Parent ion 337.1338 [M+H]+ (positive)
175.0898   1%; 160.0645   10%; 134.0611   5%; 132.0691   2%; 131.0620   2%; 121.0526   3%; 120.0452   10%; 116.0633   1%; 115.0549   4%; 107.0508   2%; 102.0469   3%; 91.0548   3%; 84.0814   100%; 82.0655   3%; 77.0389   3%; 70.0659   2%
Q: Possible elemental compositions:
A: C15H20N4O3S (+2.7 ppm), C14H22ClFN2O4 (+3.9 ppm), C14H25Cl2F3O (+9.1 ppm); 65 CHNOPSFCl formulas within 10 ppm
Q: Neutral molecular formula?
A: C15H20N4O3S
Q: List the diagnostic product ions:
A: 84.0814 = tetrahydropyridinium (piperidine type), 77.0389 = phenyl
Q: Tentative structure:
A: COc1ccccc1-n1cc(S(=O)(=O)NC2CCCNC2)cn1
Q: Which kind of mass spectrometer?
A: Bruker timsTOF Pro 2
Q: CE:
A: 60 eV
Q: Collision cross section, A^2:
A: 184.6
